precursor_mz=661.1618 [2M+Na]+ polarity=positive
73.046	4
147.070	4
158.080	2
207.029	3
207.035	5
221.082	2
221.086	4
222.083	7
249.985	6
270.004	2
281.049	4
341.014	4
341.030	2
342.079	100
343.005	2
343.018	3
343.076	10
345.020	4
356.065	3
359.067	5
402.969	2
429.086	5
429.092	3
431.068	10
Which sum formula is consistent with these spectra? C14H16F3NO2S. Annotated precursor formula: C28H32F6N2NaO4S2+. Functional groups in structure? amide, benzene ring, trifluoromethyl. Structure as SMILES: FC(F)(F)c1cccc(C(=O)N2CCS(=O)C(C)(C)C2)c1. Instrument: Bruker timsTOF Pro 2. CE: stepped 20/40/60 eV. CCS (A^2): 235.1.
